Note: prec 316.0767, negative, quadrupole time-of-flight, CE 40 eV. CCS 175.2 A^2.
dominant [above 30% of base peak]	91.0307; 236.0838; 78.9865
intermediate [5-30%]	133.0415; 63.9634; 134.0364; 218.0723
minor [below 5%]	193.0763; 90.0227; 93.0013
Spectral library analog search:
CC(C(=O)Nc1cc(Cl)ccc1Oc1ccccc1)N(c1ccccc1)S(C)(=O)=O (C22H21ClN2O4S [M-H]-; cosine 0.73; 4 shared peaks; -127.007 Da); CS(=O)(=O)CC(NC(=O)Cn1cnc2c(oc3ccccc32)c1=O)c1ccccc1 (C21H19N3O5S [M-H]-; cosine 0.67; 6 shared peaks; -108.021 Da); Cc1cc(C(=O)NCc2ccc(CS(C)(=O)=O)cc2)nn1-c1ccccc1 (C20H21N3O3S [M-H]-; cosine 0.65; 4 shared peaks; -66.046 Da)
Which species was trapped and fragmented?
[M-H]-
Neutral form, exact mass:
317.0834
Formulas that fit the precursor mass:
C8H21ClN5O2PS (-0.7 ppm), C13H9F2N7O (+1.0 ppm), C9H14F3N3O6 (+1.6 ppm), C15H15N3O3S (+1.8 ppm), C14H17ClFNO4 (+3.0 ppm); 59 CHNOPSFCl formulas within 10 ppm
Elemental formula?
C15H15N3O3S
Exam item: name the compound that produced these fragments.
4-cyano-N-(2-methanesulfonyl-1-phenylethyl)-1H-pyrrole-2-carboxamide
Identify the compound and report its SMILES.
CS(=O)(=O)CC(NC(=O)c1cc(C#N)c[nH]1)c1ccccc1
